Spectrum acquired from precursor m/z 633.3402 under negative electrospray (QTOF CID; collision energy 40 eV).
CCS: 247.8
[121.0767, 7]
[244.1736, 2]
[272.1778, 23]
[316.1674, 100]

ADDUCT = [2M-H]-
FORMULA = C17H23N3O3
FRAGMENTS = 316.1674 C17H22N3O3-, 272.1778 C16H22N3O-, 121.0767 C7H9N2-
SMILES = CCc1nnc(C)cc1C(=O)N1C(C(=O)O)CC2CCCCC21
